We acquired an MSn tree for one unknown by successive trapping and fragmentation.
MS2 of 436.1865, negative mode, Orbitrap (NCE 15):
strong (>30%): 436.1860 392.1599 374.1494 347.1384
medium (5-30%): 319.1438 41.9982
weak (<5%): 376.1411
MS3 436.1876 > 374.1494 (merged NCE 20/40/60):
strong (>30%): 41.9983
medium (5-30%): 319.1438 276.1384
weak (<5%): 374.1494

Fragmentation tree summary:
C24H26N3O5- -(C2H6O2)-> C22H20N3O3-
{"adduct": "[M-H]-", "formula": "C24H27N3O5", "class": "Benzene and substituted derivatives / Benzoic acids and derivatives", "smiles": "CC(O)C(NC(=O)c1ccc(C#Cc2ccc(CN3CCOCC3)cc2)cc1)C(=O)NO"}
